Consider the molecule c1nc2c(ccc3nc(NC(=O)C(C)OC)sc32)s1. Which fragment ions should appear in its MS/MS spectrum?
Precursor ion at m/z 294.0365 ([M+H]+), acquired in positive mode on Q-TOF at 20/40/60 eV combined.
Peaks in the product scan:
138.968:8|149.017:2|165.978:11|174.025:5
175.022:6|180.989:6|191.981:4 C8H4N2S2+|192.989:8 C8H5N2S2+
207.003:14|208.000:36 C8H6N3S2+|234.016:100 C10H8N3S2+|262.010:3 C11H8N3OS2+
294.037:33 C12H12N3O2S2+
